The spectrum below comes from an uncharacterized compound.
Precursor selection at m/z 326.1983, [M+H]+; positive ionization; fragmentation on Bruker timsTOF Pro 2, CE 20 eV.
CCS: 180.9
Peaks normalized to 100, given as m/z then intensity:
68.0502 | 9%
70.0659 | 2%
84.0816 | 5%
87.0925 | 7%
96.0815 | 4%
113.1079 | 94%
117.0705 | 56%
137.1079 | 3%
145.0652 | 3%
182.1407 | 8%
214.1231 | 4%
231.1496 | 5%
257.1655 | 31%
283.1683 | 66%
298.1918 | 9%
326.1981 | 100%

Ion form [M+H]+; neutral M computed as 326.1983 - 1.0073 = 325.1910.
Within 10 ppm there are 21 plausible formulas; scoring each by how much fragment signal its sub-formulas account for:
C15H24FN5O2 -1.2 ppm, 99%
C18H23N5O +2.3 ppm, 100%
C16H28N3O2P -2.7 ppm, 88%
C13H23F4N5 +6.3 ppm, 82%
Result: C18H23N5O (+2.3 ppm, RDBE 10). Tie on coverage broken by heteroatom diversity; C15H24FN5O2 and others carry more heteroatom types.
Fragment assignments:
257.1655 C16H21N2O+, loss of C2H3N3
182.1407 C8H16N5+, loss of C10H8O
117.0705 C9H9+, loss of C9H15N5O
113.1079 C6H13N2+, loss of C12H11N3O
87.0925 C4H11N2+, loss of C14H13N3O
84.0816 C5H10N+, loss of C13H14N4O
68.0502 C4H6N+, loss of C14H18N4O
Bond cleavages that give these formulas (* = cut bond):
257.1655 *C1CN(C(=O)C2Cc3ccccc3C2)CC1N(C)C
182.1407 *N1CC(N(C)C)C(n2ccnn2)C1
117.0705 *C1Cc2ccccc2C1
113.1079 *C1CN(*)CC1N(C)C
Structure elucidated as CN(C)C1CN(C(=O)C2Cc3ccccc3C2)CC1n1ccnn1; its formula is C18H23N5O.
